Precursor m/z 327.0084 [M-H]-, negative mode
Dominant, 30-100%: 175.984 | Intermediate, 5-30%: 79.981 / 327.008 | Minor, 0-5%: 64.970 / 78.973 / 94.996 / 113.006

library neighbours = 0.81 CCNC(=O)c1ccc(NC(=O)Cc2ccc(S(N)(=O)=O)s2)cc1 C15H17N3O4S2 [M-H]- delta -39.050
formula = C10H11F3N2O3S2
smiles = c1cc(S(N)(=O)=O)sc1CC(=O)NC1(C(F)(F)F)CC1
instrument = Orbitrap ID-X
collision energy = 20% (normalized)
